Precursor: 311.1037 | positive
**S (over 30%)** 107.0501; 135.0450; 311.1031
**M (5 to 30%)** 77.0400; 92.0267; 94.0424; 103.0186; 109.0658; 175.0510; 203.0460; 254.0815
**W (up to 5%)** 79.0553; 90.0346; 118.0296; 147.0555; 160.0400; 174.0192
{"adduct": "[M+H]+", "formula": "C17H14N2O4", "precursor_ion": "C17H15N2O4+", "diagnostic_ions": "135.0450 = methylenedioxybenzyl or methoxybenzoyl, 77.0400 = phenyl", "smiles": "COc1cccc(C(=O)Nc2ccc3c(c2)C(=O)N(C)C3=O)c1", "instrument": "Bruker timsTOF Pro 2", "collision_energy": "stepped 20/40/60 eV"}
